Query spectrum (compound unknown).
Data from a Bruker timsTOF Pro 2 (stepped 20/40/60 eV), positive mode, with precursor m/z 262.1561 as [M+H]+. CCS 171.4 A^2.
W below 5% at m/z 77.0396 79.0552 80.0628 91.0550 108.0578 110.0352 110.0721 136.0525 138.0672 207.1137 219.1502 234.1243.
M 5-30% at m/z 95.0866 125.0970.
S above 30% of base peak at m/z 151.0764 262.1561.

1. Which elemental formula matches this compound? C14H19N3O2
2. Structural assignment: CCc1cc(C(=O)Nc2cnn(CC)c2)oc1CC
3. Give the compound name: 4,5-diethyl-N-(1-ethyl-1H-pyrazol-4-yl)furan-2-carboxamide
